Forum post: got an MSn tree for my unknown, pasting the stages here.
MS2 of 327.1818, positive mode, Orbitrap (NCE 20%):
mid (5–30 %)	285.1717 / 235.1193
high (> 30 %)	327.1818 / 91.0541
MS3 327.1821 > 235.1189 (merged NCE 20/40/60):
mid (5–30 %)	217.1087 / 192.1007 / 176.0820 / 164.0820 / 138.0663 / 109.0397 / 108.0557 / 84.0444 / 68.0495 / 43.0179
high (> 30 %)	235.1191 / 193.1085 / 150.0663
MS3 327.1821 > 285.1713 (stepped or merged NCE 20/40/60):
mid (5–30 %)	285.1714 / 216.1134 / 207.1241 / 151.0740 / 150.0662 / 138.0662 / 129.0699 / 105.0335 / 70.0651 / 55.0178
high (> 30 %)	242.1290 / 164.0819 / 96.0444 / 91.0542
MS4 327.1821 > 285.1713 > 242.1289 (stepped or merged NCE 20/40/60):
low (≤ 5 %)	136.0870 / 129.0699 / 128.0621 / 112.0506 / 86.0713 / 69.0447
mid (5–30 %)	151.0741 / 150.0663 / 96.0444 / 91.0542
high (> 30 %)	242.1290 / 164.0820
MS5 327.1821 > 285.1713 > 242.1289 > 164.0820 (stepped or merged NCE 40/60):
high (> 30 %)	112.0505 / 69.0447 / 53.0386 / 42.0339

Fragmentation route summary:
C18H23N4O2+ -(C7H8)-> C11H15N4O2+
C18H23N4O2+ -(C2H2O)-> C16H21N4O+ -(C2H5N)-> C14H16N3O+ -(C6H6)-> C8H10N3O+
{"adduct": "[M+H]+", "formula": "C18H22N4O2", "smiles": "N1(c2nc(C)cc(OCc3ccccc3)n2)CCN(C(C)=O)CC1"}
